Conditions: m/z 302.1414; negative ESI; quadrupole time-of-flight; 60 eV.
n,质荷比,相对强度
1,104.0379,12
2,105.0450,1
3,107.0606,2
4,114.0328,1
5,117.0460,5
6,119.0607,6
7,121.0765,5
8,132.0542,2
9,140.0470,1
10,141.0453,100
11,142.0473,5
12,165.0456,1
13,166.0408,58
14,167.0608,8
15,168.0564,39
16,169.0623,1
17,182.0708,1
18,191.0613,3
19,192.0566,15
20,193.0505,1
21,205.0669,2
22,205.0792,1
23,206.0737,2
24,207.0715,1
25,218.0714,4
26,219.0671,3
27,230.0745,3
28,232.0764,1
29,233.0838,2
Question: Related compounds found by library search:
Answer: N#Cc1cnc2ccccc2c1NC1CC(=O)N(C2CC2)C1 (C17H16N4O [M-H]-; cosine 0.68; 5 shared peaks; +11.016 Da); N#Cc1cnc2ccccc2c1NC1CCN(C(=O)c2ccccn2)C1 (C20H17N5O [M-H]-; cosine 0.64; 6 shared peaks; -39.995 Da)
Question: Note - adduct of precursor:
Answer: [M-H]-
Question: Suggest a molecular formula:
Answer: C18H17N5
Question: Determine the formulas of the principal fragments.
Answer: 168.0564 C10H6N3-; 166.0408 C10H4N3-; 141.0453 C9H5N2-
Question: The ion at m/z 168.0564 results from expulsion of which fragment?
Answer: C8H10N2
Question: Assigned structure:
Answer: Cn1nc2c(c1CNc1cc(C#N)c3ccccc3n1)CCC2
